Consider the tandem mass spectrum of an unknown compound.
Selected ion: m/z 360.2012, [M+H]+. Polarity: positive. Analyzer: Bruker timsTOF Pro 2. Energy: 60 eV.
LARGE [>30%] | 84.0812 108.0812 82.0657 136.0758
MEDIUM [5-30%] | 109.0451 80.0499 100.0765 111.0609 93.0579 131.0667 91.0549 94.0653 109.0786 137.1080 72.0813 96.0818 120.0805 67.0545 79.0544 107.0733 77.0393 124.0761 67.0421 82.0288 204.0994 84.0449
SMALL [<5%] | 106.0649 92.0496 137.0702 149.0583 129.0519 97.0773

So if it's [M+H]+, the molecule itself is 360.2012 - 1.0073 = 359.1939 Da.
Candidates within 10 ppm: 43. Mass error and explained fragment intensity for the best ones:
C16H24F3N5O +1.7 ppm, 100%
C16H27F2N5S -4.5 ppm, 99%
C19H23F2N5 +4.9 ppm, 96%
C15H26FN5O4 -8.2 ppm, 96%
m/z 149.0583 cannot arise from C16H27F2N5S, but from C16H24F3N5O it is readily C7H8F3+.
The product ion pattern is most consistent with C16H24F3N5O (mass error +1.7 ppm, RDBE 6).
Assign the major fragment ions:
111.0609 C7H8F+, loss of C9H17F2N5O
109.0451 C7H6F+, loss of C9H19F2N5O
108.0812 C7H10N+, loss of C9H15F3N4O
100.0765 C5H10NO+, loss of C11H15F3N4
84.0812 C5H10N+, loss of C11H15F3N4O; tetrahydropyridinium (piperidine type)
82.0657 C5H8N+, loss of C11H17F3N4O
80.0499 C5H6N+, loss of C11H19F3N4O
ID: Cc1c(C(=O)NC2CCCCC2C(F)(F)F)nnn1C1CCNCC1  FORMULA: C16H24F3N5O
